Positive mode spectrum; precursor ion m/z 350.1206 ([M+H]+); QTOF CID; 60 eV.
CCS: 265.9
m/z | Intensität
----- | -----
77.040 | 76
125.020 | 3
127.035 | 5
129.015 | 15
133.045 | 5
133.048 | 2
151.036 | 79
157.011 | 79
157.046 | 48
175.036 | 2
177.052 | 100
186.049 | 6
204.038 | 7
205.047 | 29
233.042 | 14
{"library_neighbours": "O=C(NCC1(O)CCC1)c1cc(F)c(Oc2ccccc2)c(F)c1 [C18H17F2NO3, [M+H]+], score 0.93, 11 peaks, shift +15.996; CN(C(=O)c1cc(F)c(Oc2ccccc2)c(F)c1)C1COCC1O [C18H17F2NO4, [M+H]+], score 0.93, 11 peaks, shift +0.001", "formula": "C18H17F2NO4", "smiles": "COCC1(O)CN(C(=O)c2cc(F)c(Oc3ccccc3)c(F)c2)C1"}
